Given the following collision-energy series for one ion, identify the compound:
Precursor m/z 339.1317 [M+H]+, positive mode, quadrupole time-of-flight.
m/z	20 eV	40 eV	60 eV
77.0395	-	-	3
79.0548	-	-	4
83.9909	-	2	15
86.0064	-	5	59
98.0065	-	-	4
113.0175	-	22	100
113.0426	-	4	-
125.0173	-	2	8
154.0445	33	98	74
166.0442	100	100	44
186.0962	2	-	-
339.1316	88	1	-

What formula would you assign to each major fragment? 166.0442 C7H8N3S+; 154.0445 C6H8N3S+
Best-fit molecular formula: C15H22N4OS2
Annotated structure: Cc1nn2c(CNC3CCOC4(CCSC4)C3)c(C)nc2s1
